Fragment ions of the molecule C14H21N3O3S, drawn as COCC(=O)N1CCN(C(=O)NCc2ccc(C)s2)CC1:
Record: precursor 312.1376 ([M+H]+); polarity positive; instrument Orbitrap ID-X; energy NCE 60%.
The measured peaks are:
| mz | INTENSITY | Ion |
| :-: | :-: | :-: |
| 125.071 | 6.6 | C6H9N2O+ |
| 111.026 | 100.0 | C6H7S+ |
| 95.049 | 7.5 | C6H7O+ |
| 78.046 | 5.0 |  |
| 67.054 | 9.0 |  |
| 45.033 | 6.2 | C2H5O+ |
| 44.979 | 3.7 |  |
